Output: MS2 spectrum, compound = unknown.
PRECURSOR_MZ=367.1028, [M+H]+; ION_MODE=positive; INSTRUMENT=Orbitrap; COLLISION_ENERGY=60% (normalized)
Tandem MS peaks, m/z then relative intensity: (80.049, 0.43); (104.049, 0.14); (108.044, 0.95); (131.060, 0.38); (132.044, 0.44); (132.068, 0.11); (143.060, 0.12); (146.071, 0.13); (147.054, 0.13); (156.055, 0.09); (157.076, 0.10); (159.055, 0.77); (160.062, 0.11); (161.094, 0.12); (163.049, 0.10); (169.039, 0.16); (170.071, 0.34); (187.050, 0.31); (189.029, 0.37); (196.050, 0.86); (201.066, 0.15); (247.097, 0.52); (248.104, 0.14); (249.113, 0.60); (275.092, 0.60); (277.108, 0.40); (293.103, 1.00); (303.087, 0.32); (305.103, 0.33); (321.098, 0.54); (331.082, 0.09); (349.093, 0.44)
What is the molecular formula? C18H14N4O5
SMILES: O=C(O)c1ccc(Nc2nccc(Nc3ccc(O)c(C(=O)O)c3)n2)cc1
